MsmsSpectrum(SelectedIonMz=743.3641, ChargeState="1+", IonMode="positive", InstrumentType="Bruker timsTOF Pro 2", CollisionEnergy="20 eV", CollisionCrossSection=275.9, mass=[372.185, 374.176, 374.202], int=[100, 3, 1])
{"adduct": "[2M+H]+", "formula": "C19H25N5OS", "precursor_ion": "C38H51N10O2S2+", "fragments": "372.185 C19H26N5OS+"}
